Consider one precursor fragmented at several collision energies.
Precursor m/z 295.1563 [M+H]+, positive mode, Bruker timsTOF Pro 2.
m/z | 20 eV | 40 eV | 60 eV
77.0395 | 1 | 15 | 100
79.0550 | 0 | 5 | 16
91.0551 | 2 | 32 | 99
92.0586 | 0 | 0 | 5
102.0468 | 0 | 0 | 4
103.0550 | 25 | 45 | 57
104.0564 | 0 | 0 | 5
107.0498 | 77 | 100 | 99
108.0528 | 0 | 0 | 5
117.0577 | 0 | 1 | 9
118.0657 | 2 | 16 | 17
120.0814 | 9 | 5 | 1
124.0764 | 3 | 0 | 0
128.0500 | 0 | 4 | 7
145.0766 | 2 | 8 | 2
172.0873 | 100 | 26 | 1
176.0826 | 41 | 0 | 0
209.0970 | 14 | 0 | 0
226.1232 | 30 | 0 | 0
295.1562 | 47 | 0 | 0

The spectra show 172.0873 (C10H10N3+) as the strongest signal at low energy, with 77.0395 (C6H5+) taking its place at high energy.
FRAGMENTS	226.1232 C15H16NO+; 209.0970 C15H13O+; 172.0873 C10H10N3+; 118.0657 C8H8N+; 107.0498 C7H7O+; 103.0550 C8H7+; 91.0551 C7H7+; 79.0550 C6H7+
FORMULA	C17H18N4O
SMILES	Oc1cccc(CNC(Cn2cncn2)c2ccccc2)c1
